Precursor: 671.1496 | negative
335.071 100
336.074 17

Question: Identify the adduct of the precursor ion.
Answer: [2M-H]-
Question: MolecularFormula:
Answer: C15H16N2O5S
Question: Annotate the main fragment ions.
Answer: 335.071 C15H15N2O5S-
Question: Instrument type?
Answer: Bruker timsTOF Pro 2
Question: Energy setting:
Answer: 20 eV
Question: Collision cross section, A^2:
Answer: 241.8
